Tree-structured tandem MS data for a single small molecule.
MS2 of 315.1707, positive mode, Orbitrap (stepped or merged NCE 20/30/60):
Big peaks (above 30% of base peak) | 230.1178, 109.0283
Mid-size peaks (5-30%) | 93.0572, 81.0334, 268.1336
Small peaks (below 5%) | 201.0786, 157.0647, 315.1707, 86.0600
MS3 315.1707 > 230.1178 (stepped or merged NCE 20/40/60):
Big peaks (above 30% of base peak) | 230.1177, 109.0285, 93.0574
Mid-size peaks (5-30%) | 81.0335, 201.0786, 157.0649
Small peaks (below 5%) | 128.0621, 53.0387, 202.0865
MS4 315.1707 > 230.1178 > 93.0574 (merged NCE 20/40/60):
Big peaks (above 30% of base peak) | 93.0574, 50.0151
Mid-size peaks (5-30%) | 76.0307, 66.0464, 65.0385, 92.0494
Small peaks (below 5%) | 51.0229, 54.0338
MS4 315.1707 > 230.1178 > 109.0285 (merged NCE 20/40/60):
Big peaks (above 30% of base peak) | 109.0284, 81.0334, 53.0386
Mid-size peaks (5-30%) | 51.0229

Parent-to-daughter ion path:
C18H23N2O3+ -(C4H7NO)-> C14H16NO2+ -(C8H9O2)-> C6H7N+
C18H23N2O3+ -(C4H7NO)-> C14H16NO2+ -(C8H11N)-> C6H5O2+
adduct	[M+H]+
formula	C18H22N2O3
smiles	CCOc1ccc(Oc2ccc(NC(=O)C(C)CN)cc2)cc1
